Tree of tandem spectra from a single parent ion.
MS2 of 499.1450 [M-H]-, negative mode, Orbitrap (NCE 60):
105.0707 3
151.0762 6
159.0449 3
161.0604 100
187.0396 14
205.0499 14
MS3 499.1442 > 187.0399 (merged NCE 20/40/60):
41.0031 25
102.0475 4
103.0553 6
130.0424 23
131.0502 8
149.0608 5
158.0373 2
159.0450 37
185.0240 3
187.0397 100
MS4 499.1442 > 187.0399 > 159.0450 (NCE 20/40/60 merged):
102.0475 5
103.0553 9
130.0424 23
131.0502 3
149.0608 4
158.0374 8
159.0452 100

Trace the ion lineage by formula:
C22H27O13- -(C11H20O10)-> C11H7O3- -(CO)-> C10H7O2-
1. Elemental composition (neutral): C22H28O13
2. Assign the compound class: Organooxygen compounds / Carbohydrates and carbohydrate conjugates
3. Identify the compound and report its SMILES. O=C(O)CCc1cc2ccoc2cc1OC1OC(COC2OCC(O)(CO)C2O)C(O)C(O)C1O
